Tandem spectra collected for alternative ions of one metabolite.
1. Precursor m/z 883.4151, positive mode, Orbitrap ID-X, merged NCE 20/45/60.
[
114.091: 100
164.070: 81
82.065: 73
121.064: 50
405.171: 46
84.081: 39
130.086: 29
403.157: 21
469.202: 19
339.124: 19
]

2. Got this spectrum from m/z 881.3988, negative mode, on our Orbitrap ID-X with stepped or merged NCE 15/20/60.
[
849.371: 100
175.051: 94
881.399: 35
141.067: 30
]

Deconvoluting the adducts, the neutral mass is 882.4078 from 883.4151 as [M+H]+; 882.4061 from 881.3988 as [M-H]-.
Q: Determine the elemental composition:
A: C49H54N8O8
Q: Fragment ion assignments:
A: from the [M-H]- precursor, 849.371 C48H49N8O7-; 175.051 C9H7N2O2-; 141.067 C6H9N2O2-
Q: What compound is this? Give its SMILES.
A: COCC1CC(c2ncc(-c3ccc4c(c3)COc3cc5c(ccc6[nH]c(C7CCC(C)N7C(=O)C(NC(=O)OC)C(C)C)nc65)cc3-4)[nH]2)N(C(=O)C(NC(=O)OC)c2ccccc2)C1
Q: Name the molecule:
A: Velpatasvir
